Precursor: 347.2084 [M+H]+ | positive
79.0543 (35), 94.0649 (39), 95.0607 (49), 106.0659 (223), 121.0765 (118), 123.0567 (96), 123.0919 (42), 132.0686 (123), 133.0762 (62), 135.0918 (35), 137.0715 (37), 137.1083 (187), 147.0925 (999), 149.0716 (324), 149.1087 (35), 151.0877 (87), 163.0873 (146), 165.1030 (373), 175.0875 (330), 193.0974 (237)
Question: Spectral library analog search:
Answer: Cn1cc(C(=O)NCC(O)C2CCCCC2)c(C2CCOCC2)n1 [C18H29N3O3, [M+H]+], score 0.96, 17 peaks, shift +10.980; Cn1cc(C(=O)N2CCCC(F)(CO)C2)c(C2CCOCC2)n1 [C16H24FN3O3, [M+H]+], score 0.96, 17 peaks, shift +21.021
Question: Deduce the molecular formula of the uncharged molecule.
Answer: C18H26N4O3
Question: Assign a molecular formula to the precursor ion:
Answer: C18H27N4O3+
Question: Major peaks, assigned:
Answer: 193.0974 C10H13N2O2+; 175.0875 C10H11N2O+; 165.1030 C9H13N2O+; 163.0873 C9H11N2O+; 149.0716 C8H9N2O+; 147.0925 C9H11N2+; 137.1083 C8H13N2+; 106.0659 C7H8N+
Question: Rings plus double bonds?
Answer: 8
Question: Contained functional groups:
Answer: amide; lactam; piperidine; pyrazole
Question: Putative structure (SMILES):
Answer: O=C(c1cn(C)nc1C1CCOCC1)N1CCCC2C(=O)N(C)CC21
Question: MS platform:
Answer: Bruker timsTOF Pro 2
Question: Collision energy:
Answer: 40 eV
Question: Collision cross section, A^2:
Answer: 183.5
